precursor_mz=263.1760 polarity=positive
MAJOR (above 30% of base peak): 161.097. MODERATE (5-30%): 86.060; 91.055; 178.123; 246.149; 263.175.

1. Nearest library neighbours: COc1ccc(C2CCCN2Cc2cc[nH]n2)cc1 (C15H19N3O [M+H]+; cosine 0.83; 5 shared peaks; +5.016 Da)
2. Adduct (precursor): [M+H]+
3. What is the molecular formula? C15H22N2O2
4. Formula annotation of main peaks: 246.149 C15H20NO2+, 178.123 C11H16NO+, 161.097 C11H13O+, 91.055 C7H7+, 86.060 C4H8NO+
5. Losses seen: H3N (ammonia) to 246.149
6. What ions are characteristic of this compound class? 91.055 = benzyl/tropylium
7. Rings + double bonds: 6
8. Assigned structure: NCCCC(=O)NC(c1ccccc1)C1CCCO1
9. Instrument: Bruker timsTOF Pro 2
10. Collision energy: 20 eV
11. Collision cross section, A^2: 168.1
